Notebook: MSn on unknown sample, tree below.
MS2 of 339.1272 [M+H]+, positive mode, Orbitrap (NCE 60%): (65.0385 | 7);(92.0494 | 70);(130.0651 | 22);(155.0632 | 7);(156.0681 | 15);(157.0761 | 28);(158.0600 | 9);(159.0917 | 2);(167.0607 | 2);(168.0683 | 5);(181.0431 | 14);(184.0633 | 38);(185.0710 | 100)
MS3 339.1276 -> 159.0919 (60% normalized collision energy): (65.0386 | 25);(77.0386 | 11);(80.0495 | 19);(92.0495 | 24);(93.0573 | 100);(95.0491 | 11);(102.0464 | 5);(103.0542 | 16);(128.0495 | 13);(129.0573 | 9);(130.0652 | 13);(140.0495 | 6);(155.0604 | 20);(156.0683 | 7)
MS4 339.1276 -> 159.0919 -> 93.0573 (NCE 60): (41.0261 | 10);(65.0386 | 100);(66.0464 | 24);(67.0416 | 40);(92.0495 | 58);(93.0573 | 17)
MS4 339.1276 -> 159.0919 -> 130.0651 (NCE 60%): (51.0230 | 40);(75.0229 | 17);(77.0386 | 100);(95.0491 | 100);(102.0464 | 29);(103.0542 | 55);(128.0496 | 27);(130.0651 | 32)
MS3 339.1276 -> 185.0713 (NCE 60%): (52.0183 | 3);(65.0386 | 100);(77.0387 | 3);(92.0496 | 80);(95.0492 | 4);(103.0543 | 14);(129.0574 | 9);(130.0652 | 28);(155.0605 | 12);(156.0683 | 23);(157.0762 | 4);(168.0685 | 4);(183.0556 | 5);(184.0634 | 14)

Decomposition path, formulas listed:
C18H19N4OS+ -(C8H8N2OS)-> C10H11N2+ -(C4H4N)-> C6H7N+
C18H19N4OS+ -(C8H8N2OS)-> C10H11N2+ -(CH3N)-> C9H8N+
C18H19N4OS+ -(C7H10N2S)-> C11H9N2O+
{"formula": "C18H18N4OS", "smiles": "O=C(Nc1nc2c(s1)CCCC2)c1cccn1Cc1ccncc1", "name": "1-[(pyridin-4-yl)methyl]-N-(4,5,6,7-tetrahydro-1,3-benzothiazol-2-yl)-1H-pyrrole-2-carboxamide"}
